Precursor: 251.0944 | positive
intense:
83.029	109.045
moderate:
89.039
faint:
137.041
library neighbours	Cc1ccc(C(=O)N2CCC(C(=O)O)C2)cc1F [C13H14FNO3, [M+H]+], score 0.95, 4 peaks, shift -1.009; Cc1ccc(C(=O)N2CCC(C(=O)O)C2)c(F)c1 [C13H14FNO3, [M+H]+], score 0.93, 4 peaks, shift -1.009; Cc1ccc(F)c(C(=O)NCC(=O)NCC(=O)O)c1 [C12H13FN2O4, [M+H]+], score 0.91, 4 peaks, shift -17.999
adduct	[M+H]+
neutral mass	250.0866
formula	C11H11FN4O2
fragments	109.045 C7H6F+; 89.039 C7H5+
smiles	COc1nc(NC(=O)c2cc(C)cc(F)c2)n[nH]1
instrument	Bruker timsTOF Pro 2
collision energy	60 eV
ccs	154.0
